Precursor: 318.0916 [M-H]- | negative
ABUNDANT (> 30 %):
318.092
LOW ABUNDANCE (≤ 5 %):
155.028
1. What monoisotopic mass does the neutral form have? 319.0991
2. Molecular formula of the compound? C15H17N3O3S
3. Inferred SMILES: C(=O)(c1sc(NC(=O)C2CC2)c(C#N)c1C)N1CCOCC1
4. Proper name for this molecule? N-[3-cyano-4-methyl-5-(morpholin-4-ylcarbonyl)thien-2-yl]cyclopropanecarboxamide
5. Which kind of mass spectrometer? Orbitrap ID-X
6. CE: NCE 20
